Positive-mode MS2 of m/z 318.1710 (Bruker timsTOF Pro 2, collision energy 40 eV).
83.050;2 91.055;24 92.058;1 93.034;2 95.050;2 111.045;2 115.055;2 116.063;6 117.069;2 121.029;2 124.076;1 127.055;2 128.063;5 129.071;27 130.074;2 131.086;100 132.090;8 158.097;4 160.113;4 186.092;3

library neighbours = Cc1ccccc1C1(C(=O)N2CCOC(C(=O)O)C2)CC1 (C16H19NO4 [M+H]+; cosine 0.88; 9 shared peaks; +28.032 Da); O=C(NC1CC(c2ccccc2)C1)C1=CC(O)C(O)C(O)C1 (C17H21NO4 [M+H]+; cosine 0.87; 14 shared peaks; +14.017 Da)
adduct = [M+H]+
formula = C18H23NO4
diagnostic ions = 91.055 = benzyl/tropylium
smiles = CN(CC1CCc2ccccc21)C(=O)C1=CC(O)C(O)C(O)C1
